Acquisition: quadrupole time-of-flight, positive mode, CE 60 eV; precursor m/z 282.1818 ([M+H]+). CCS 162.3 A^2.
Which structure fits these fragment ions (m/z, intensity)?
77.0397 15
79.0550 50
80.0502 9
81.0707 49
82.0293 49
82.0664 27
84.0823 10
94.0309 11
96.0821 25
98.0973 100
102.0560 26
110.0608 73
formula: C14H23N3O3
smiles: COC1CCCN(C(=O)NCCc2cc(C)no2)CC1
